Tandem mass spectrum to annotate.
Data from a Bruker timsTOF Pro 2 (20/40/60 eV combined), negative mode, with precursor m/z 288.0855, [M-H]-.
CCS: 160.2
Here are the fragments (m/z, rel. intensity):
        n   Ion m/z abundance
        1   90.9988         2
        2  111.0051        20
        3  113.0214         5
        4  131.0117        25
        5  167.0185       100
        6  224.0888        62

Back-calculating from [M-H]-, 288.0855 + 1.0073 yields a neutral mass of 289.0928 Da.
formula_candidates=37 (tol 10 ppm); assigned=C13H14F3NO3; error=+0.7 ppm; rdbe=6
Assigned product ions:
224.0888 C12H12F2NO-, loss of CHFO2
167.0185 C8H3F2NO-, loss of C5H10FO2
131.0117 C6H2F3-, loss of C7H11NO3
113.0214 C6H3F2-, loss of C7H10FNO3
111.0051 C6HF2-, loss of C7H12FNO3
Fragment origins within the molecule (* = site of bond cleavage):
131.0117 *c1ccc(F)c(F)c1F
Solution: 2-[N-(butan-2-yl)-1-(2,3,4-trifluorophenyl)formamido]acetic acid (C13H14F3NO3), SMILES CCC(C)N(CC(=O)O)C(=O)c1ccc(F)c(F)c1F.
FYI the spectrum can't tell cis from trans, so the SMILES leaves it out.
